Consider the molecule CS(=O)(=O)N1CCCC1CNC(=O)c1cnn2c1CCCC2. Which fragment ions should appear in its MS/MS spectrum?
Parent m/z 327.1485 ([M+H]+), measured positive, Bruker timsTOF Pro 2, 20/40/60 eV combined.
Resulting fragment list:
strong (>30%): 149.071 327.149
medium (5-30%): 121.040 122.084 123.092 127.087
weak (<5%): 81.045 94.065 121.076
